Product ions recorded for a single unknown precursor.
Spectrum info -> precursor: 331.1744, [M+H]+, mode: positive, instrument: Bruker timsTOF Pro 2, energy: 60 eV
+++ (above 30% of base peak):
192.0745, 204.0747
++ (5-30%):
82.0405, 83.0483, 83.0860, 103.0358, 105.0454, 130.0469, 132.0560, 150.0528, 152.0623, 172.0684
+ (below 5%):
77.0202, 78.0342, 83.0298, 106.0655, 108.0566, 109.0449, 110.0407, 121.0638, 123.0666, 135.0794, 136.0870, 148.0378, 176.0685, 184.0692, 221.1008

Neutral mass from [M+H]+: 331.1744 - 1.0073 = 330.1671 Da.
Accurate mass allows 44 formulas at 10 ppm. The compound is C15H21F3N4O (+1.1 ppm, 6 rings plus double bonds).
Formulas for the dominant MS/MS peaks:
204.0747 C8H9F3N3+, loss of C7H13NO
192.0745 C7H9F3N3+, loss of C8H13NO
172.0684 C7H8F2N3+, loss of C8H14FNO
152.0623 C7H7FN3+, loss of C8H15F2NO
83.0860 C6H11+, loss of C9H11F3N4O
So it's O=C(NCc1nnc2n1CCC(C(F)(F)F)C2)C1CCCCC1, which fits C15H21F3N4O.
